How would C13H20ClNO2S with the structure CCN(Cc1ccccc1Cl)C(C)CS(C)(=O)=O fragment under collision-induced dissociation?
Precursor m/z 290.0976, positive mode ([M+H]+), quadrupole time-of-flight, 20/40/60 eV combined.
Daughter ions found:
89.0391 -- 10; 99.0001 -- 6; 125.0156 -- 100; 164.0745 -- 9; 196.0891 -- 4; 290.0982 -- 25
